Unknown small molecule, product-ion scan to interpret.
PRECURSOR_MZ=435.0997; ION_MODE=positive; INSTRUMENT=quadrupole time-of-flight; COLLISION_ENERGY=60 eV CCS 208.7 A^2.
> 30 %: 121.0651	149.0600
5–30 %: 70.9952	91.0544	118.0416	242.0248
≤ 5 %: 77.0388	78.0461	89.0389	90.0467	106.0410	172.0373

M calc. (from [M+H]+): 435.0997 - 1.0073 = 434.0924 Da
Of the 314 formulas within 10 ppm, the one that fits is C21H17F3N2O3S (+2.8 ppm, RDBE 13).
Diagnostic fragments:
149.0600 C9H9O2+, loss of C12H9F3N2OS
121.0651 C8H9O+, loss of C13H9F3N2O2S
118.0416 C8H6O+, loss of C13H12F3N2O2S
91.0544 C7H7+, loss of C14H11F3N2O3S; benzyl/tropylium
77.0388 C6H5+, loss of C15H13F3N2O3S; phenyl
Annotation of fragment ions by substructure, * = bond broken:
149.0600 *Cc1ccc(C(=O)OC)cc1
121.0651 *Cc1ccc(C(*)=O)cc1
118.0416 *Cc1ccc(C(*)=O)cc1
91.0544 *Cc1ccc(*)cc1
The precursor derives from methyl 4-[(2-{2-[4-(trifluoromethyl)phenyl]-1,3-thiazol-4-yl}acetamido)methyl]benzoate (C21H17F3N2O3S), SMILES COC(=O)c1ccc(CNC(=O)Cc2csc(-c3ccc(C(F)(F)F)cc3)n2)cc1.
